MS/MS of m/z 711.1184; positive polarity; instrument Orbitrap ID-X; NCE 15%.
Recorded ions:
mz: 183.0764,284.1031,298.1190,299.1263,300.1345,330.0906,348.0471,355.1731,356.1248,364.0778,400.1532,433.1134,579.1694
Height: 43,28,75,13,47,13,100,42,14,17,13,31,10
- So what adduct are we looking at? [M+H]+
- What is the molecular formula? C31H30N6O6S4
- Structure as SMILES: CN1C(=O)C2(Cc3cn(C45CC67SSC(CO)(C(=O)N6C4Nc4ccccc45)N(C)C7=O)c4ccccc34)SSC1(CO)C(=O)N2C
- Exam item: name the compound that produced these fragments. Chetomin
